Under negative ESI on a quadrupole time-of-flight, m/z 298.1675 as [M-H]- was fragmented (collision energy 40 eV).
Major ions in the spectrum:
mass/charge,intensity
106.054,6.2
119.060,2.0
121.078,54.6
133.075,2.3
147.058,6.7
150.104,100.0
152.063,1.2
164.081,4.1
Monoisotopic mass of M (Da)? 299.1746. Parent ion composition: C16H20N5O-. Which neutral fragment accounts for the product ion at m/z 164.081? C8H10N2. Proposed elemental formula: C16H21N5O. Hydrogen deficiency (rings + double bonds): 9. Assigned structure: C1Cc2cn[nH]c2CC1C(=O)N1CCC(c2c[nH]cn2)CC1.
